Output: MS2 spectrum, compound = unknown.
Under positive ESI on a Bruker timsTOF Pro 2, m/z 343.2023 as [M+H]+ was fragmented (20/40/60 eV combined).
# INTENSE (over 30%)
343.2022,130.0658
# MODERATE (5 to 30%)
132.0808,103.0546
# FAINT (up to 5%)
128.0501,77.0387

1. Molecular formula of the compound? C20H26N2O3
2. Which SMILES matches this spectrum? CCOC1CC(O)C12CCN(C(=O)Cn1ccc3ccccc31)CC2
